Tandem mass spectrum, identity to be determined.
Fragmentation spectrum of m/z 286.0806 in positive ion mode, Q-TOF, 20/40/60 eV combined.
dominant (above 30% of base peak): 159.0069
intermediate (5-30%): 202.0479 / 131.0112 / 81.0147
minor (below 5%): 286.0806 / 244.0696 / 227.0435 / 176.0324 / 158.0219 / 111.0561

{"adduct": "[M+H]+", "formula": "C12H10F3N3O2", "smiles": "Cc1nc(C(C)NC(=O)c2c(F)ccc(F)c2F)no1"}
